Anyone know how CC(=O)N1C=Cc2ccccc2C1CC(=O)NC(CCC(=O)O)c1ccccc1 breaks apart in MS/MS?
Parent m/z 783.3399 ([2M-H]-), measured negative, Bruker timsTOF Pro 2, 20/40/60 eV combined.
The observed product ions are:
high [> 30 %]	391.1663 [C23H23N2O4-]
mid [5–30 %]	178.0874 [C10H12NO2-]	220.0981 [C12H14NO3-]
low [≤ 5 %]	176.1106
